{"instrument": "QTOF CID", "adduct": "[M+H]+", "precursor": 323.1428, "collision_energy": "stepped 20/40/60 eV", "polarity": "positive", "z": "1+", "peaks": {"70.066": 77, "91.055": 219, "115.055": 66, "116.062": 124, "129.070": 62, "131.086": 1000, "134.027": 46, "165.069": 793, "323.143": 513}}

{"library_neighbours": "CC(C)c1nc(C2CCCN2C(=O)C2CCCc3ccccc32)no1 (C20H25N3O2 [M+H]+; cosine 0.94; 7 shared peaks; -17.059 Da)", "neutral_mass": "322.1351", "formula": "C16H22N2O3S", "fragments": "165.069 C5H13N2O2S+, 131.086 C10H11+, 116.062 C9H8+, 91.055 C7H7+, 70.066 C4H8N+", "smiles": "CNS(=O)(=O)C1CCN(C(=O)Cc2ccc3c(c2)CCC3)C1"}
